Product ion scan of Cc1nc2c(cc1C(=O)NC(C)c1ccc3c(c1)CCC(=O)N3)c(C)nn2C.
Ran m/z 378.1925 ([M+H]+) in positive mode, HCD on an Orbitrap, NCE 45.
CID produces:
55.018[0.034] C3H3O+
132.081[0.028] C9H10N+
146.060[0.022] C9H8NO+
146.096[0.024] C10H12N+
160.087[0.187] C9H10N3+
174.091[1.000] C11H12NO+
188.082[0.768] C10H10N3O+
189.102[0.031] C11H13N2O+
190.097[0.076] C10H12N3O+
205.108[0.452] C10H13N4O+
